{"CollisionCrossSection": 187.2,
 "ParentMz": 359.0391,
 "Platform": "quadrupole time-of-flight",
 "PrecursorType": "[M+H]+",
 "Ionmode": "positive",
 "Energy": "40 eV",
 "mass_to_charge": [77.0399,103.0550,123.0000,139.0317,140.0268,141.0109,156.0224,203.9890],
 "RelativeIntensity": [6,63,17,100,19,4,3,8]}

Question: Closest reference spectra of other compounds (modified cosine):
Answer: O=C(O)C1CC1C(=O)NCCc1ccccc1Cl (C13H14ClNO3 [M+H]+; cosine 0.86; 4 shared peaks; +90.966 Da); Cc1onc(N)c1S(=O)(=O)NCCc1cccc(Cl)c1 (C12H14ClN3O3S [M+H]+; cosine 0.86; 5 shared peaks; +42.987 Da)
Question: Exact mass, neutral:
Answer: 358.0310
Question: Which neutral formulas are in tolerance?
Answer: C16H5F3N4O3 (+1.3 ppm), C9H11F5O9 (-1.4 ppm), C15H16Cl2N2O2S (+2.4 ppm), C16H17Cl2O3P (+7.2 ppm); 168 CHNOPSFCl formulas within 10 ppm
Question: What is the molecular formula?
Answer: C15H16Cl2N2O2S
Question: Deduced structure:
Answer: CC(NCc1ccc(S(N)(=O)=O)c(Cl)c1)c1cccc(Cl)c1
